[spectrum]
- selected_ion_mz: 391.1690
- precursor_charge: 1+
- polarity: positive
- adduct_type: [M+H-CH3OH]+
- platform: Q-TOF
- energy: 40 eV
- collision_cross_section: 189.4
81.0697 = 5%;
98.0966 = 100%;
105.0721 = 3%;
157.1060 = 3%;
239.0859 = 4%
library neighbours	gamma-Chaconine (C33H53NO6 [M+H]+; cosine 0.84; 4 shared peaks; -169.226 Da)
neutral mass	422.1875
formula	C21H30N2O5S
fragments	98.0966 C6H12N+, 81.0697 C6H9+
groups	ester; amide; methoxy; sulfonamide; benzene ring; pyrrolidine
name	methyl 1-{3-[4-(pyrrolidine-1-sulfonyl)phenyl]propanamido}cyclohexane-1-carboxylate
smiles	COC(=O)C1(NC(=O)CCc2ccc(S(=O)(=O)N3CCCC3)cc2)CCCCC1
